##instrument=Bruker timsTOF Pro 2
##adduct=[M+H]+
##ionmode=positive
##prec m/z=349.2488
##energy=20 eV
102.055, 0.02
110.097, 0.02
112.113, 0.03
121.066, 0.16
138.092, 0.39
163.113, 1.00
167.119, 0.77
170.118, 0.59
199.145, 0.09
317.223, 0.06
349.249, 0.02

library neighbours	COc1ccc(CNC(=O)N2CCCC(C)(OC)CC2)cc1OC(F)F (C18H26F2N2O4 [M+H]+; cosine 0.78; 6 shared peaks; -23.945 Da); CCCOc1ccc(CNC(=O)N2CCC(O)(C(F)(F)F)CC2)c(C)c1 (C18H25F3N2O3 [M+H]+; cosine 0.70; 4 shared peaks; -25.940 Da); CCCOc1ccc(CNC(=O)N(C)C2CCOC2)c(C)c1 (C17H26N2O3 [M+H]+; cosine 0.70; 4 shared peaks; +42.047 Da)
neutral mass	348.2413
candidate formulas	C20H32N2O3 (+0.7 ppm), C18H34F2N2S (+1.3 ppm), C20H35ClF2 (+5.7 ppm); 17 CHNOPSFCl formulas within 10 ppm
formula	C20H32N2O3
rdbe	6
groups	methoxy, urea, benzene ring
smiles	CCCOc1ccc(CNC(=O)N2CCCC(C)(OC)CC2)c(C)c1
